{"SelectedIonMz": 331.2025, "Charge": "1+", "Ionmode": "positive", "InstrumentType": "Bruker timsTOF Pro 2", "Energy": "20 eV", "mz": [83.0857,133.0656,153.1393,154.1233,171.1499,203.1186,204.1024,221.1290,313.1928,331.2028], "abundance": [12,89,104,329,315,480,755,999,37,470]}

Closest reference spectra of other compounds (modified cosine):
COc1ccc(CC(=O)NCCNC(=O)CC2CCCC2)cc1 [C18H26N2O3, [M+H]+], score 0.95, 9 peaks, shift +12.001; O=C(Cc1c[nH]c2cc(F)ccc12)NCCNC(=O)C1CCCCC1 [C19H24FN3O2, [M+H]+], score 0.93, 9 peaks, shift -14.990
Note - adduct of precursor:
[M+H]+
Formula:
C19H26N2O3
Give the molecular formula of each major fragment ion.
313.1928 C19H25N2O2+; 221.1290 C12H17N2O2+; 204.1024 C12H14NO2+; 203.1186 C12H15N2O+; 171.1499 C9H19N2O+; 154.1233 C9H16NO+; 153.1393 C9H17N2+; 133.0656 C9H9O+
What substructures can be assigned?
amide; benzene ring
Compound:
N-[2-(2-cyclopentylacetamido)ethyl]-2-(2,3-dihydro-1-benzofuran-5-yl)acetamide
Deduced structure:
O=C(Cc1ccc2c(c1)CCO2)NCCNC(=O)CC1CCCC1
